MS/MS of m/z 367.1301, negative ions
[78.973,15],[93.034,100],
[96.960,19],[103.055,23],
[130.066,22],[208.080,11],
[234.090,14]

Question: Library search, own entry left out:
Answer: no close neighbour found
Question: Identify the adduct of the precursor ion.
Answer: [M+HCOO]-
Question: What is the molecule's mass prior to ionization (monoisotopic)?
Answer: 322.1317
Question: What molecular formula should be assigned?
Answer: C19H18N2O3
Question: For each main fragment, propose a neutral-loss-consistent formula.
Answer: 234.090 C16H12NO-, 130.066 C9H8N-, 93.034 C6H5O-
Question: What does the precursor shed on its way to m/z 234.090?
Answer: C4H7NO4
Question: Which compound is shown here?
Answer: 2-[3-hydroxy-1-(2-phenoxybenzoyl)pyrrolidin-3-yl]acetonitrile
Question: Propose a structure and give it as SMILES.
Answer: N#CCC1(O)CCN(C(=O)c2ccccc2Oc2ccccc2)C1
Question: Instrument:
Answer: Bruker timsTOF Pro 2
Question: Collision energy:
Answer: 60 eV
Question: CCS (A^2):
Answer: 196.1
